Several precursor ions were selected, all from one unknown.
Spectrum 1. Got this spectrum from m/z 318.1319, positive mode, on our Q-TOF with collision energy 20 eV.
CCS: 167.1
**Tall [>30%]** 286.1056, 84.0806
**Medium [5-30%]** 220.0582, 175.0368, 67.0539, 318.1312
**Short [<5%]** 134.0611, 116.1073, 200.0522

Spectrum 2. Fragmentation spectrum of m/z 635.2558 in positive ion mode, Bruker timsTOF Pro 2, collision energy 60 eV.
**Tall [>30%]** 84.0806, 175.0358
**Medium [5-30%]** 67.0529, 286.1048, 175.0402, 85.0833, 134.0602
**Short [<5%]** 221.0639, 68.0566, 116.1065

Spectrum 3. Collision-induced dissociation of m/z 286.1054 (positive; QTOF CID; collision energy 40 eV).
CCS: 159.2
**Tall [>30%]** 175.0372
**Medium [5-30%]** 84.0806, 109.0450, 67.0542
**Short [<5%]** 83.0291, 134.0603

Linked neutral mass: 317.1246 from 318.1319 as [M+H]+, 317.1243 from 635.2558 as [2M+H]+, 317.1243 from 286.1054 as [M+H-CH3OH]+
Deduce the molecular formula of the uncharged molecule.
C15H18F3NO3
What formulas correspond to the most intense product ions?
from the [M+H-CH3OH]+ precursor, 175.0372 C8H6F3O+, 84.0806 C5H10N+, 67.0542 C5H7+
Translate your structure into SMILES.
COCC1CCC1NC(=O)Cc1cccc(OC(F)(F)F)c1
What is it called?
N-[(1R,2S)-2-(methoxymethyl)cyclobutyl]-2-[3-(trifluoromethoxy)phenyl]acetamide
